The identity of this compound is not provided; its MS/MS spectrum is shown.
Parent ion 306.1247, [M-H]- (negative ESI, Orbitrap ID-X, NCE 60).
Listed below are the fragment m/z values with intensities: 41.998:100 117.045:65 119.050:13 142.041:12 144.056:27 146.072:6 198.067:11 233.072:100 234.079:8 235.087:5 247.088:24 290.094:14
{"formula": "C18H17N3O2", "smiles": "COc1ccc(C2Nc3ccccc3NC3=C2C(=O)NC3)cc1"}
